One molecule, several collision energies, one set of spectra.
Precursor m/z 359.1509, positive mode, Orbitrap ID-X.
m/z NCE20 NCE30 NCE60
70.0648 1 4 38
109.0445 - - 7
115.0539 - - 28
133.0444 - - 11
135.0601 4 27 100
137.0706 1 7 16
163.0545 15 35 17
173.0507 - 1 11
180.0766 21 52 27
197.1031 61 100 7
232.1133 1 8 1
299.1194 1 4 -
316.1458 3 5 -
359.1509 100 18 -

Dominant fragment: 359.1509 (C18H20FN4O3+) at low energy, 135.0601 (C9H8F+) at high energy.
1. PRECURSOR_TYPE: [M+H]+
2. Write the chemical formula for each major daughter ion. 197.1031 C8H13N4O2+, 180.0766 C8H10N3O2+, 135.0601 C9H8F+, 133.0444 C9H6F+, 115.0539 C9H7+, 70.0648 C4H8N+
3. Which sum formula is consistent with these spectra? C18H19FN4O3
4. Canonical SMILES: O=C(CC=Cc1ccccc1F)NC1CCN(c2cc(=O)[nH]c(=O)[nH]2)C1
